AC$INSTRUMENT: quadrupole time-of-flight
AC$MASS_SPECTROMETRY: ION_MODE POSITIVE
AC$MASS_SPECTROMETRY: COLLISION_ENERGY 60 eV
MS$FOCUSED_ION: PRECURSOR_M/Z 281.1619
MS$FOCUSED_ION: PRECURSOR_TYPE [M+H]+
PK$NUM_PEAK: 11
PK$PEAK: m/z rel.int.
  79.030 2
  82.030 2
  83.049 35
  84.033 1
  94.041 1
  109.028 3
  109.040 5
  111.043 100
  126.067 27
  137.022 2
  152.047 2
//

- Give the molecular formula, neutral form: C13H20N4O3
- Precursor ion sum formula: C13H21N4O3+
- Moieties: methoxy; urea; pyrimidine
- Output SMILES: COc1cncnc1NC(=O)NC(C)C1CCOCC1
